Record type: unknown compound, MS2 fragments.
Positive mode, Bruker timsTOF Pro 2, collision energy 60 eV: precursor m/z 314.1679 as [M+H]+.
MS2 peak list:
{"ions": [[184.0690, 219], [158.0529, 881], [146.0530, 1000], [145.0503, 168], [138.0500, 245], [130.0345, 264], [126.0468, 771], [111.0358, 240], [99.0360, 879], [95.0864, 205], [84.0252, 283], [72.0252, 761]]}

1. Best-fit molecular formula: C15H21F2N3O2
2. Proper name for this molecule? methyl 2-{1-[6-(difluoromethyl)pyrimidin-4-yl]-5,5-dimethylpiperidin-2-yl}acetate
3. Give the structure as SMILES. COC(=O)CC1CCC(C)(C)CN1c1cc(C(F)F)ncn1
